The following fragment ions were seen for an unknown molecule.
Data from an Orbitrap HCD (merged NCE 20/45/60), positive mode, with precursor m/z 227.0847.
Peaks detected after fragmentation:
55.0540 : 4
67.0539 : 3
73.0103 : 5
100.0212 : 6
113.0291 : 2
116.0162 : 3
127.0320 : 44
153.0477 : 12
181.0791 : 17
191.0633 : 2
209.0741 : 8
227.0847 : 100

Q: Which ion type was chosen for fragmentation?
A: [M+H]+
Q: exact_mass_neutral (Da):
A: 226.0776
Q: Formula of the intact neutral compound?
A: C10H14N2O2S
Q: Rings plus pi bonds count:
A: 5
Q: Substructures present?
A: carboxylic acid; aniline nitrogen; piperidine; thiazole
Q: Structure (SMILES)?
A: Cc1csc(N2CCC(C(=O)O)CC2)n1
Q: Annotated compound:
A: 1-(4-methyl-1,3-thiazol-2-yl)piperidine-4-carboxylic acid
